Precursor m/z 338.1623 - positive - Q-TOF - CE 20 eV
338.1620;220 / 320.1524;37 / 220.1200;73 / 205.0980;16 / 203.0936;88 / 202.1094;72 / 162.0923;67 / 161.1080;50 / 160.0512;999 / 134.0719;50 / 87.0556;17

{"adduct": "[M+H]+", "candidate_formulas": "C13H22F3N5S (+0.7 ppm), C10H21ClFN9O (+2.6 ppm), C18H19N5O2 (+3.4 ppm), C13H19F4N5O (+7.3 ppm); 36 CHNOPSFCl formulas within 10 ppm", "formula": "C18H19N5O2", "rdbe": "12", "smiles": "Cc1ccn2ncc(C(=O)NCCNC(=O)Cc3ccccc3)c2n1", "name": "N-[2-({5-methylpyrazolo[1,5-a]pyrimidin-3-yl}formamido)ethyl]-2-phenylacetamide"}
